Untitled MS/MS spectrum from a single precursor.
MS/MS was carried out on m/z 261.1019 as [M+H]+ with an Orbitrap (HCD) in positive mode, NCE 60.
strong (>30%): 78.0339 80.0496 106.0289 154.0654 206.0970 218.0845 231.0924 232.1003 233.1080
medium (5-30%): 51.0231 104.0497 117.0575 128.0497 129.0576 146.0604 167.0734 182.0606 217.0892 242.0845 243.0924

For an [M+H]+ ion, the uncharged species has mass 261.1019 - 1.0073 = 260.0946 Da.
Searched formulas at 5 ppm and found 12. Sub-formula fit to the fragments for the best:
C7H10F2N8O +0.2 ppm, 100%
C17H12N2O -1.3 ppm, 100%
C10H9FN8 +4.6 ppm, 53%
Equal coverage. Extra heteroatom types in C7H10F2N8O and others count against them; C17H12N2O stands (-1.3 ppm, RDBE 13).
Product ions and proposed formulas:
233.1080 C16H13N2+, loss of carbon monoxide (CO)
232.1003 C16H12N2+, loss of CHO
231.0924 C16H11N2+, loss of formaldehyde (CH2O)
154.0654 C11H8N+, loss of C6H5NO
106.0289 C6H4NO+, loss of C11H9N
80.0496 C5H6N+, loss of C12H7NO
78.0339 C5H4N+, loss of C12H9NO
Observed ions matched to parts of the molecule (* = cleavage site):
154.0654 *C=Cc1ccc2ccccc2n1
106.0289 *C(=O)c1ccncc1
80.0496 *c1ccncc1
78.0339 *c1ccncc1
Predicted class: Quinolines and derivatives
It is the C17H12N2O compound drawn as O=C(C=Cc1ccc2ccccc2n1)c1ccncc1.
